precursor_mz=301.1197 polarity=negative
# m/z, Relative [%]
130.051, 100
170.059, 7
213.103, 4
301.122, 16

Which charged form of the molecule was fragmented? [M-H]-
Which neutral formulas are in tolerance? C16H18N2O4 (+1.1 ppm), C11H21F3N2O2S (-2.0 ppm), C16H21ClF2O (+6.9 ppm), C9H23FN4O2S2 (+7.7 ppm), C11H24FO6P (-8.2 ppm); 41 CHNOPSFCl formulas within 10 ppm
Determine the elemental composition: C16H18N2O4
Annotated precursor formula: C16H17N2O4-
For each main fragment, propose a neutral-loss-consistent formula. 213.103 C13H13N2O-, 170.059 C11H8NO-, 130.051 C5H8NO3-
In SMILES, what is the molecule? C(=O)(Cc1c[nH]c2cc(C)ccc12)N1CCOC(C(=O)O)C1
Instrument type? Bruker timsTOF Pro 2
Which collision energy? 20/40/60 eV combined
CCS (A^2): 177.9
